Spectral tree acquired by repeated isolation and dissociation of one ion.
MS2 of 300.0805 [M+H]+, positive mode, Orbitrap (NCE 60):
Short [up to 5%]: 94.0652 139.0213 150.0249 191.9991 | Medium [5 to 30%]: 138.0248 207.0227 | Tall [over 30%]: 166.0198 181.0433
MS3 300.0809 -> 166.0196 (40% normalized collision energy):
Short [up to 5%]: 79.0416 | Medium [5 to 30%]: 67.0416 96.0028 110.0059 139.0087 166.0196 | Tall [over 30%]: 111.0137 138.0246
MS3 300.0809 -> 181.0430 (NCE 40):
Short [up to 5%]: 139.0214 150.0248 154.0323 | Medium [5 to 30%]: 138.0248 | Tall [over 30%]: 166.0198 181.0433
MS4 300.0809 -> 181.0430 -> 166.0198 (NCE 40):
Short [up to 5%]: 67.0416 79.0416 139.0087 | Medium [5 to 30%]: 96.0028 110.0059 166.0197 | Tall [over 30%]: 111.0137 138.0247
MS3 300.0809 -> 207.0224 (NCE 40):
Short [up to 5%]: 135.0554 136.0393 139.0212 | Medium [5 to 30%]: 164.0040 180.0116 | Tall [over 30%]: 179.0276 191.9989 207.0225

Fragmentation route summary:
C15H14N3O2S+ -(C8H8NO)-> C7H6N2OS+
C15H14N3O2S+ -(C7H5NO)-> C8H9N2OS+ -(CH3)-> C7H6N2OS+
C15H14N3O2S+ -(C6H7N)-> C9H7N2O2S+
Question: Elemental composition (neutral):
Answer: C15H13N3O2S
Question: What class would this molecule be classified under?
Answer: Benzene and substituted derivatives / N-phenylureas
Question: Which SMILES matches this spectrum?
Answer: COc1ccc2nc(NC(=O)Nc3ccccc3)sc2c1
Question: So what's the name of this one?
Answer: Frentizole
